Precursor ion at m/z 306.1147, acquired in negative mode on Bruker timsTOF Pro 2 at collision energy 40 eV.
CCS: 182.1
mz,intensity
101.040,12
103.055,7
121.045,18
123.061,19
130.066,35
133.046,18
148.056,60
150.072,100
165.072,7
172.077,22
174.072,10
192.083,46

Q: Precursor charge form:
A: [M-H]-
Q: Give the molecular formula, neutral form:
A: C16H18FNO4
Q: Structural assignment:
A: O=C(O)c1cc2c(cc1F)CCN(C(=O)CC1(O)CCC1)C2
